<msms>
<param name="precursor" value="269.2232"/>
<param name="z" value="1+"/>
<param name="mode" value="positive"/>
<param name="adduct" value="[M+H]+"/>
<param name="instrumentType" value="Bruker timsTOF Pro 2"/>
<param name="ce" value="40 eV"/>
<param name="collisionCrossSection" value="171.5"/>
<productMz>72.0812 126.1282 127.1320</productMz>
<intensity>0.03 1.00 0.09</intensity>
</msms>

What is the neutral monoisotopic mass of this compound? 268.2151
Candidate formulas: C15H28N2O2 (+3.2 ppm), C8H25FN8O (+8.9 ppm)
Molecular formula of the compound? C15H28N2O2
Annotated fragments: 126.1282 C8H16N+
What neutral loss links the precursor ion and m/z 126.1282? C7H13NO2
Molecular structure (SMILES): CC(C(=O)NC1CCC(O)CC1)N1CCCCCC1
